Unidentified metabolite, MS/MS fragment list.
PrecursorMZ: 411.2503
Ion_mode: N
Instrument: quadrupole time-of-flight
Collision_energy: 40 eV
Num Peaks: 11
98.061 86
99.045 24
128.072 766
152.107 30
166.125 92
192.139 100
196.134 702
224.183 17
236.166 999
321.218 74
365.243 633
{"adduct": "[M+HCOO]-", "formula": "C20H34N2O4", "smiles": "CC1CC(C(=O)NC(C)(C)C2CCN(C(=O)C3COC(C)C3)CC2)CO1"}
